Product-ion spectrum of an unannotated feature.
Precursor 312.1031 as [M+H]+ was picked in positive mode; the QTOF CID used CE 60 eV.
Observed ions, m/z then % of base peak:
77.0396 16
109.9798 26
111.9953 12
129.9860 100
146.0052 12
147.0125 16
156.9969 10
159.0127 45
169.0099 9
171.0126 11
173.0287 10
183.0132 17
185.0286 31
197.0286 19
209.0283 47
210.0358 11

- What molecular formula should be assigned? C13H15ClFN5O
- Contained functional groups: alcohol; aniline nitrogen; pyridine; piperidine; aryl fluoride; aryl chloride
- Any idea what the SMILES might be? OC1(Cn2ccnn2)CCCN(c2ncc(Cl)cc2F)C1
